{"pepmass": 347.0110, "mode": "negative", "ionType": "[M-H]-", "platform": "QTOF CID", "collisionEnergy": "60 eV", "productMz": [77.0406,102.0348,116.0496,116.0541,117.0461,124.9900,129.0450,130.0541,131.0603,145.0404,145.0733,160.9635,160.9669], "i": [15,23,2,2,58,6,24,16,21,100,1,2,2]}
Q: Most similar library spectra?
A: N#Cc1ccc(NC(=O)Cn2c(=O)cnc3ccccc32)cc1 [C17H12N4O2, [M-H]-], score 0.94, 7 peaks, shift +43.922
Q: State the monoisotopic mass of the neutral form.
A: 348.0181
Q: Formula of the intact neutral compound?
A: C15H10Cl2N4O2
Q: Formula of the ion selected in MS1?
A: C15H9Cl2N4O2-
Q: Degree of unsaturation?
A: 12
Q: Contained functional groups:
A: amide; benzene ring; pyridine; aryl chloride
Q: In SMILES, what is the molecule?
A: O=C(Cn1c(=O)cnc2ccccc21)Nc1cc(Cl)c(Cl)cn1
